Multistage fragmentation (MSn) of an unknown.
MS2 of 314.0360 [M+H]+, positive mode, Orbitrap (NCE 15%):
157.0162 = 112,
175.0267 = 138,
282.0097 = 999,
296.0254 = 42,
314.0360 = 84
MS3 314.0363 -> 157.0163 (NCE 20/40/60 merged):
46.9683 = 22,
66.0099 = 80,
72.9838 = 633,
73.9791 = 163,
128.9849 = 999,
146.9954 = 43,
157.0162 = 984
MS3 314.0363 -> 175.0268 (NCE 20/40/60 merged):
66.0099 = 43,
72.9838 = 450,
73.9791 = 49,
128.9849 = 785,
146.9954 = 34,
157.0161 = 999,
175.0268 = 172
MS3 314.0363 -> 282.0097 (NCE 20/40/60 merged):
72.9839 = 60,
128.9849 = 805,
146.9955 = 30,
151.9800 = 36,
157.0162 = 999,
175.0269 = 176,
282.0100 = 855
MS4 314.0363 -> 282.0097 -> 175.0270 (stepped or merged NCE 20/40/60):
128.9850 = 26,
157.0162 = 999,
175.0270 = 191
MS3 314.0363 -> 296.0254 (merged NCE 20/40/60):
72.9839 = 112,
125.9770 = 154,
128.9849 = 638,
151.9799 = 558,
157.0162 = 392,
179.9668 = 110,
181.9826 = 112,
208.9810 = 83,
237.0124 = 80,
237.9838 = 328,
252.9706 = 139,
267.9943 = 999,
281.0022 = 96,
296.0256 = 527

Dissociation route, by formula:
C12H13ClN3O3S+ -(C6H7NO2S)-> C6H6ClN2O+
C12H13ClN3O3S+ -(CH4O)-> C11H9ClN3O2S+
C12H13ClN3O3S+ -(H2O)-> C12H11ClN3O2S+
Question: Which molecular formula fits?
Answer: C12H12ClN3O3S
Question: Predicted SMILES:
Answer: N(C(=O)c1nn(CC)cc1Cl)c1ccsc1C(=O)OC
